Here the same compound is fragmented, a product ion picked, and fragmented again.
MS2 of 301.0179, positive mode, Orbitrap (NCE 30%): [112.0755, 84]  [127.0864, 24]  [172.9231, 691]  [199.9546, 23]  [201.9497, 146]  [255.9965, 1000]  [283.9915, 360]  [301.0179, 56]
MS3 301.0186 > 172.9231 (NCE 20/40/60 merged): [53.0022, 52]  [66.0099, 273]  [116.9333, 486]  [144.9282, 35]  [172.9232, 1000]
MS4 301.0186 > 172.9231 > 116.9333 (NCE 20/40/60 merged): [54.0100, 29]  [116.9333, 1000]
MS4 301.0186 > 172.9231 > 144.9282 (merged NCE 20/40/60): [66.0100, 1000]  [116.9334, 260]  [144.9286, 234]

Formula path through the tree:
C11H14BrN2O3+ -(C6H12N2O)-> C5H2BrO2+ -(C2O2)-> C3H2Br+
C11H14BrN2O3+ -(C6H12N2O)-> C5H2BrO2+ -(CO)-> C4H2BrO+
1. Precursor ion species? [M+H]+
2. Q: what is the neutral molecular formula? C11H13BrN2O3
3. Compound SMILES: NC(=O)C1CCN(C(=O)c2ccc(Br)o2)CC1
